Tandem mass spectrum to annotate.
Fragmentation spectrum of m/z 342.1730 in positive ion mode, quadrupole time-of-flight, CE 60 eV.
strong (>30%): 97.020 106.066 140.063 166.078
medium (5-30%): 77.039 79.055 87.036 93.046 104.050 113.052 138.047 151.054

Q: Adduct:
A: [M+H]+
Q: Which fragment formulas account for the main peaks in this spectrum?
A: 166.078 C8H9FN3+; 140.063 C6H7FN3+; 138.047 C6H5FN3+; 97.020 C4H2FN2+; 79.055 C6H7+; 77.039 C6H5+
Q: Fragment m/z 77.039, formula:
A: C6H5+
Q: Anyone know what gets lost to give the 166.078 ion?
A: C10H12N2O
Q: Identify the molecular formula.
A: C18H20FN5O
Q: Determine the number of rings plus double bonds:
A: 11
Q: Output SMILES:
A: c1ccccc1N1CCC(N2CCN(c3cc(F)ncn3)CC2)C1=O
Q: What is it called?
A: 3-[4-(6-fluoropyrimidin-4-yl)piperazin-1-yl]-1-phenylpyrrolidin-2-one
